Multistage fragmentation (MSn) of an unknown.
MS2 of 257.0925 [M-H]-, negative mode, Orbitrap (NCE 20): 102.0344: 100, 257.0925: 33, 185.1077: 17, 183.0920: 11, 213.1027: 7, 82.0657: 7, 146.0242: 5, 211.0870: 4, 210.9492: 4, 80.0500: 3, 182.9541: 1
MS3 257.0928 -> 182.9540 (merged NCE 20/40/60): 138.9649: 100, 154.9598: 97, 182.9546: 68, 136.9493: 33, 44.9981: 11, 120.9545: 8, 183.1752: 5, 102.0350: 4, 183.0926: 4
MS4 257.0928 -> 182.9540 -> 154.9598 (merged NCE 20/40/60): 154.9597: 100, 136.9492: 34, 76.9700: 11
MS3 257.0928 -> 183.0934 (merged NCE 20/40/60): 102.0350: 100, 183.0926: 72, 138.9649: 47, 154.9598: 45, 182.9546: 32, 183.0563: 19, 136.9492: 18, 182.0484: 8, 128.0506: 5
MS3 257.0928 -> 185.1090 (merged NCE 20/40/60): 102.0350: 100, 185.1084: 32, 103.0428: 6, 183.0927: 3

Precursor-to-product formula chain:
C14H13N2O3- -(C2H2O3)-> C12H11N2-
C14H13N2O3- -(C2O3)-> C12H13N2-
Question: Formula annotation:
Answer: C14H14N2O3
Question: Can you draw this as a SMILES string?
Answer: N#Cc1ccc(C(=O)N2CCCCC2C(=O)O)cc1
